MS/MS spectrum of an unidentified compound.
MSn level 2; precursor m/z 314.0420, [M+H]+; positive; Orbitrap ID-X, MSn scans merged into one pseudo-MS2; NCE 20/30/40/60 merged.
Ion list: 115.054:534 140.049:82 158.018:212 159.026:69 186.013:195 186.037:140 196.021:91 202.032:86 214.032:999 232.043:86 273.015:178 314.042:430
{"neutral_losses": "C2H3N (acetonitrile) to 273.015", "formula": "C15H11N3OS2", "smiles": "CC1=Nn2c(nc3scc(-c4ccccc4)c3c2=O)SC1"}
